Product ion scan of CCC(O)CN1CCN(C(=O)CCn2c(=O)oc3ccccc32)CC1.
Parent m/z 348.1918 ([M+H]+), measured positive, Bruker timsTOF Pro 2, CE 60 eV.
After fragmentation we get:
148.0399 100 C8H6NO2+
77.0389 86 C6H5+
136.0398 41 C7H6NO2+
104.0500 21 C7H6N+
98.0969 10 C6H12N+
124.0761 10 C7H10NO+
141.1390 8 C8H17N2+
98.0604 7 C5H8NO+
Ion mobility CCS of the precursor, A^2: 179.7
